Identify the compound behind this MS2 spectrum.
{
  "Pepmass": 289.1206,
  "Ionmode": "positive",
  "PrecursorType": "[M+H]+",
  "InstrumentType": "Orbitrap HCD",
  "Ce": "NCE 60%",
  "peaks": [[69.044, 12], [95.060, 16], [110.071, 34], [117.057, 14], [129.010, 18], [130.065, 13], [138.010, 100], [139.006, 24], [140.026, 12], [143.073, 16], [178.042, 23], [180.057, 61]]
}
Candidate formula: C15H17ClN4. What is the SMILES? Cc1nccc(NC2CCN(c3ccc(Cl)cc3)C2)n1.
